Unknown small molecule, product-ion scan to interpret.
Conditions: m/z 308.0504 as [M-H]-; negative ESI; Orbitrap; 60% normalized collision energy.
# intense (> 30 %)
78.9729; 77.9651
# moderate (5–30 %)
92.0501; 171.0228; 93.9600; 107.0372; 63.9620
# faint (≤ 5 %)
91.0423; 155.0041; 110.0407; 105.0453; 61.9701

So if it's [M-H]-, the molecule itself is 308.0504 + 1.0073 = 309.0577 Da.
Accurate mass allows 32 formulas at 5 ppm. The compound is C13H12FN3O3S (-2.1 ppm, 9 rings plus double bonds).
Going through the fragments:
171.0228 C6H7N2O2S-, loss of C7H4FNO
155.0041 C6H5NO2S-, loss of C7H6FN2O
110.0407 C6H5FN-, loss of C7H6N2O3S
92.0501 C6H6N-, loss of C7H5FN2O3S
91.0423 C6H5N-, loss of C7H6FN2O3S
78.9729 HNO2S-, loss of C13H10FN2O
77.9651 NO2S-, loss of C13H11FN2O
63.9620 O2S-, loss of C13H11FN3O
Class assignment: Benzenoids > Benzene and substituted derivatives > Benzenesulfonamides
Annotation: NS(=O)(=O)c1ccc(NC(=O)Nc2ccc(F)cc2)cc1, C13H12FN3O3S
